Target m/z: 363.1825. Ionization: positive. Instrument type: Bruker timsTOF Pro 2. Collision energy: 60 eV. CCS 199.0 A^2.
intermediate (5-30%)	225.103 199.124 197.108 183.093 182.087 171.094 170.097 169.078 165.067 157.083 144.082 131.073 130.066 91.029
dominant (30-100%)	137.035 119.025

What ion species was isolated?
[M+H]+
Best-fit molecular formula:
C21H22N4O2
Structural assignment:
CCn1cc(NC(=O)c2nn(-c3ccccc3C)c3c2CCC3)ccc1=O
